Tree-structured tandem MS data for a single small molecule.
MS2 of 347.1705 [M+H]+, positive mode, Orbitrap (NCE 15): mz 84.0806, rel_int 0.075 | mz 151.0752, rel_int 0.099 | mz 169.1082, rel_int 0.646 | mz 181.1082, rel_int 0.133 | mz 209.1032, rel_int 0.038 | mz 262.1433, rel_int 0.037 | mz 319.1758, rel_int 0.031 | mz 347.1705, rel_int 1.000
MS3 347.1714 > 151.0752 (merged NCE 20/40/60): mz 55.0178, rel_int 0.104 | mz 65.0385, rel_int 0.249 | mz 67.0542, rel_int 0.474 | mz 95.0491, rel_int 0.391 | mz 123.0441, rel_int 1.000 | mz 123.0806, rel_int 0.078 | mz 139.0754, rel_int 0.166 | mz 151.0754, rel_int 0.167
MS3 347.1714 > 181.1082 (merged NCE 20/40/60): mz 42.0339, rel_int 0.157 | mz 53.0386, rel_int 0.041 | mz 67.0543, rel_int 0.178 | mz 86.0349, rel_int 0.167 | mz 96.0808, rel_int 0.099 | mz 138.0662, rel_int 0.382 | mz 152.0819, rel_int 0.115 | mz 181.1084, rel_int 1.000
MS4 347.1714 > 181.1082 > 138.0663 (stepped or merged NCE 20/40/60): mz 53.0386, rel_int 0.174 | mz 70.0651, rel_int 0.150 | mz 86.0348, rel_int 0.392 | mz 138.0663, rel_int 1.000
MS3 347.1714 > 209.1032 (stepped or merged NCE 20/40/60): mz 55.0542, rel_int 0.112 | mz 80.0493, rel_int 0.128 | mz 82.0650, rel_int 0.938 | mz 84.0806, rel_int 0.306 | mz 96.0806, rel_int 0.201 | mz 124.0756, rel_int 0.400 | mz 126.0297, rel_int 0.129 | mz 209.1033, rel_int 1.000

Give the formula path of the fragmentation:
C17H23N4O4+ -(C8H12N4O2)-> C9H11O2+
C17H23N4O4+ -(C9H10O3)-> C8H13N4O+ -(C2H5N)-> C6H8N3O+
C17H23N4O4+ -(C8H10O2)-> C9H13N4O2+
Formula: C17H22N4O4
Top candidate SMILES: CCOc1ccc(OCC(=O)N2CCC(n3cn[nH]c3=O)CC2)cc1
